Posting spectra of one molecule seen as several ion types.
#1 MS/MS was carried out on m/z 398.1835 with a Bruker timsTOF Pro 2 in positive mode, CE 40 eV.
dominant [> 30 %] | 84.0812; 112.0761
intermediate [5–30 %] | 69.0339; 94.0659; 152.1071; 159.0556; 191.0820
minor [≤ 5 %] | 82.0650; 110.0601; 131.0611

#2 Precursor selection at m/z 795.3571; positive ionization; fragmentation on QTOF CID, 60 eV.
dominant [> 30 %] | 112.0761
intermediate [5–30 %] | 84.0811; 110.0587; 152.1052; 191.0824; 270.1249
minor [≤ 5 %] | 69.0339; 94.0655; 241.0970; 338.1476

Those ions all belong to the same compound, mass 397.1762 from 398.1835 as [M+H]+, 397.1749 from 795.3571 as [2M+H]+.
Q: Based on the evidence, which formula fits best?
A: C20H23N5O4
Q: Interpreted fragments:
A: from the [M+H]+ precursor, 152.1071 C9H14NO+, 112.0761 C6H10NO+, 94.0659 C6H8N+, 84.0812 C5H10N+, 69.0339 C4H5O+
Q: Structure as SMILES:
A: COC(=O)c1cn(-c2ccc(NC(=O)C3CCN(C(=O)C4CC4)CC3)cc2)nn1
